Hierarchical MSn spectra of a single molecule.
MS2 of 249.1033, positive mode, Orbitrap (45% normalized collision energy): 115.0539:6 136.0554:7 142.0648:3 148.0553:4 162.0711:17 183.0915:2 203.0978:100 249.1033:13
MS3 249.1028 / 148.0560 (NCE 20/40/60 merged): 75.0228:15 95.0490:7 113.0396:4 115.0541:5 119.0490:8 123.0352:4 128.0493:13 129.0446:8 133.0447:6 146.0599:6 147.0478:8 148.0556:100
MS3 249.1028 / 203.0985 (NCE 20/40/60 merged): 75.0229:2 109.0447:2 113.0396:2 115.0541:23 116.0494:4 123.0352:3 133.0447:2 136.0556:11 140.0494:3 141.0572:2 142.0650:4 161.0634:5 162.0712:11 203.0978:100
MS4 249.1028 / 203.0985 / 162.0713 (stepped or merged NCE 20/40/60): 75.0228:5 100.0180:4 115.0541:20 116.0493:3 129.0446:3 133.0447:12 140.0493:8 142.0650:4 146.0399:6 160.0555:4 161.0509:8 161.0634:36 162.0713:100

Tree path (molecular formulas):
C13H14FN2O2+, minus CH2O2 gives C12H12FN2+, minus C2H3N gives C10H9FN+
1. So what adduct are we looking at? [M+H]+
2. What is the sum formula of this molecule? C13H13FN2O2
3. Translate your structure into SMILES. Cc1nn(-c2ccccc2F)c(C)c1CC(=O)O
